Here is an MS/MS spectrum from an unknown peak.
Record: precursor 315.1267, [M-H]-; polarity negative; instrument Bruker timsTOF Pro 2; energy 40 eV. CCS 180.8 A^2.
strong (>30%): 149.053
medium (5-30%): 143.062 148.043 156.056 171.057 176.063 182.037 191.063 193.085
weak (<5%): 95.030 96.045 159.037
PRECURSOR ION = C16H16FN4O2-
FORMULA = C16H17FN4O2
SMILES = O=C(CC1CCCC(=O)N1)Nc1cnn(-c2ccccc2F)c1
